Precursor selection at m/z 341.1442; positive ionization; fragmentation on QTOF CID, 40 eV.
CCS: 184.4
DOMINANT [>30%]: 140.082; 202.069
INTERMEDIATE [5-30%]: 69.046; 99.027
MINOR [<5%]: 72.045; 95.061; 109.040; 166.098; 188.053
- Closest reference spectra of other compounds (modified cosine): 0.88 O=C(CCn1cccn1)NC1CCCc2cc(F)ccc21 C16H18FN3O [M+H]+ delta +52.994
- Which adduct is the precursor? [M+H]+
- Which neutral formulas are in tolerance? C18H20N4OS (+3.4 ppm), C22H22ClF (-7.3 ppm), C11H21FN4O7 (-7.4 ppm); 61 CHNOPSFCl formulas within 10 ppm
- Formula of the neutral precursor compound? C18H20N4OS
- Which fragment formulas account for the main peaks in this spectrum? 202.069 C12H12NS+, 140.082 C6H10N3O+, 109.040 C5H5N2O+, 69.046 C3H5N2+
- What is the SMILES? Cc1nc(-c2ccccc2)sc1C(C)N(C)C(=O)Cn1ccnc1
